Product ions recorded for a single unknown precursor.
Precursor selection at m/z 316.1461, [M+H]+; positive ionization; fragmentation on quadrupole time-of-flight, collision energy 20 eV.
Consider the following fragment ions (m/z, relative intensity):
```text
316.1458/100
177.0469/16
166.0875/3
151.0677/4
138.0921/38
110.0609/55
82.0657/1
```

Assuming [M+H]+, subtracting the adduct gives 316.1461 - 1.0073 = 315.1388 Da for the neutral.
34 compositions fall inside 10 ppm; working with C17H18FN3O2 (+1.6 ppm; RDBE 10).
Diagnostic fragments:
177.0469 C9H6FN2O+, loss of C8H13NO
151.0677 C8H8FN2+, loss of C9H11NO2
Fragment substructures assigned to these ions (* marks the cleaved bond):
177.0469 *c1nc(-c2ccc(C)c(F)c2)no1
Identification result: 5-[(3,5-diethyl-1,2-oxazol-4-yl)methyl]-3-(3-fluoro-4-methylphenyl)-1,2,4-oxadiazole (C17H18FN3O2) with SMILES CCc1noc(CC)c1Cc1nc(-c2ccc(C)c(F)c2)no1.
